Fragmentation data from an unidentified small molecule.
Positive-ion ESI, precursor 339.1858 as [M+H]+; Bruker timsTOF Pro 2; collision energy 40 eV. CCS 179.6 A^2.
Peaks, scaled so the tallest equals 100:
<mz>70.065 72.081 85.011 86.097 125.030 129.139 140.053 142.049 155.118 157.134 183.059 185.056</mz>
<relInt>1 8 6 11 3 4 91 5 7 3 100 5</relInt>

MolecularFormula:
C16H26N4O2S
SMILES:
CCCN1CCCN(C(=O)NCCc2csc(CC)n2)CC1=O
